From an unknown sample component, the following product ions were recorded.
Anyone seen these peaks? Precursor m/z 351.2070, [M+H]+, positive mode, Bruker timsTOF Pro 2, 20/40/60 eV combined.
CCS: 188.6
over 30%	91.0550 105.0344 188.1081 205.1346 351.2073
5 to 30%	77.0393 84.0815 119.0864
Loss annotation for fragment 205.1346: C10H10O
Molecular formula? C22H26N2O2
RDBE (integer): 11
Which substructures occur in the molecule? amide; benzene ring; piperidine
Structure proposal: CCC(C(=O)NC1CCN(C(=O)c2ccccc2)CC1)c1ccccc1
